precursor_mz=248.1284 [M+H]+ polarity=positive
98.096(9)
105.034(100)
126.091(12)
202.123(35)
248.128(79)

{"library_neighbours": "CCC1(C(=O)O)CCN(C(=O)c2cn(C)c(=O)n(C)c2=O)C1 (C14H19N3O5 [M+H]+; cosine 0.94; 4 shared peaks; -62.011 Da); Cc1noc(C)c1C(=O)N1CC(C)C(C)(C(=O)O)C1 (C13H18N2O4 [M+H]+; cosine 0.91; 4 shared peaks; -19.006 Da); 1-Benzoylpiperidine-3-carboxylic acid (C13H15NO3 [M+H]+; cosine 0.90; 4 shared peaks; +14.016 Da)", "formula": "C14H17NO3", "fragments": "202.123 C13H16NO+; 126.091 C7H12NO+; 105.034 C7H5O+", "rdbe": "7", "smiles": "CC1(C(=O)O)CCN(C(=O)c2ccccc2)CC1", "name": "1-benzoyl-4-methylpiperidine-4-carboxylic acid", "instrument": "Orbitrap ID-X", "collision_energy": "NCE 20%"}
